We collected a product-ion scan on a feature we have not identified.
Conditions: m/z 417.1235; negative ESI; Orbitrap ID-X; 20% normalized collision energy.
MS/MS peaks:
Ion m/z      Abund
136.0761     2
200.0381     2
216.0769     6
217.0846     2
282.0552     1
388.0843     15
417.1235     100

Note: [M-H]- assumed; M = 417.1235 + 1.0073 = 418.1308 Da.
Exam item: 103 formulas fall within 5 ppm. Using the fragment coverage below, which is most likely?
C21H19N6O2P +0.2 ppm, 100%
C22H19ClN6O -0.3 ppm, 100%
C19H22N4O5S -0.8 ppm, 100%
C22H18F4N2O2 +0.8 ppm, 100%
NOTE: C19H22N4O5S and C21H19N6O2P tie on coverage -> reporting C19H22N4O5S (-0.8 ppm, RDBE 11)
Reading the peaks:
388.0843 C17H16N4O5S-, loss of C2H5
216.0769 C11H10N3O2-, loss of C8H11NO3S
Each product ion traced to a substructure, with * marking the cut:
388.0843 *Oc1ccc(NS(=O)(=O)c2cc(-c3[nH]ncc3C(=O)N(C)C)oc2C)cc1
216.0769 *c1cc(-c2[nH]ncc2C(=O)N(C)C)oc1C
Record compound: 5-{4-[(4-ETHOXYPHENYL)SULFAMOYL]-5-METHYLFURAN-2-YL}-N,N-DIMETHYL-1H-PYRAZOLE-4-CARBOXAMIDE [C19H22N4O5S] CCOc1ccc(NS(=O)(=O)c2cc(-c3[nH]ncc3C(=O)N(C)C)oc2C)cc1
